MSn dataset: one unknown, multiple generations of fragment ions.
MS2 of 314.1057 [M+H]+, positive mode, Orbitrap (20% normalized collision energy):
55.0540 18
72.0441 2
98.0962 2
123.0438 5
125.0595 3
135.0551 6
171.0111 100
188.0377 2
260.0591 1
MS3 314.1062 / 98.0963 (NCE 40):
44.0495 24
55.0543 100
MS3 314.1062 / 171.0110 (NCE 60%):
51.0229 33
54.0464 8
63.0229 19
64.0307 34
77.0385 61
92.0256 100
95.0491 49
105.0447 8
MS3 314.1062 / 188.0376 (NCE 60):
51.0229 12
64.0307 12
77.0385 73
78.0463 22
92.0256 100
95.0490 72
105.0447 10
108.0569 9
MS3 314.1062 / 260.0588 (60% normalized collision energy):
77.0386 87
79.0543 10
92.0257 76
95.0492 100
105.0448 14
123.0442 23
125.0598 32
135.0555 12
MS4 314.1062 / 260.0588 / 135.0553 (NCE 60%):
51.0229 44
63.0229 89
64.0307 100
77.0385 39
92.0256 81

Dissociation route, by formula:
C14H20NO5S+, minus C8H8O5S gives C6H12N+
C14H20NO5S+, minus C7H13NO2 gives C7H7O3S+
C14H20NO5S+, minus C7H10O2 gives C7H10NO3S+
C14H20NO5S+, minus C4H6 gives C10H14NO5S+
Q: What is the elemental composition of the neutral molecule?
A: C14H19NO5S
Q: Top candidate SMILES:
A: COc1ccc(S(=O)(=O)NC(=O)C(C)OCC2CC2)cc1
